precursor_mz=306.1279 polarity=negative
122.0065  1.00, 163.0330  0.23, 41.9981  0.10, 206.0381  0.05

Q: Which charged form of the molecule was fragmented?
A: [M-H]-
Q: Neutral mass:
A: 307.1354
Q: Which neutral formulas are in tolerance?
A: C15H21N3O2S (-0.9 ppm), C13H15F2N7 (-1.7 ppm), C10H22ClN7S (+1.9 ppm), C15H18F5N (-2.5 ppm), C10H21F4N3OS (+3.4 ppm); 15 CHNOPSFCl formulas within 5 ppm
Q: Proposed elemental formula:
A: C15H21N3O2S
Q: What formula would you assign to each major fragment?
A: 163.0330 C8H7N2S-, 41.9981 CNO-
Q: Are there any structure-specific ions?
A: 41.9981 = cyanate
Q: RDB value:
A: 7
Q: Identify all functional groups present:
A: amide; alcohol; thiazole
Q: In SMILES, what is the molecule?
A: Cc1nc(-c2c[nH]c(C(=O)NC(C)(C)C(C)(C)O)c2)cs1
Q: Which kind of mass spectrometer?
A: Orbitrap ID-X
Q: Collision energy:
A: NCE 60%
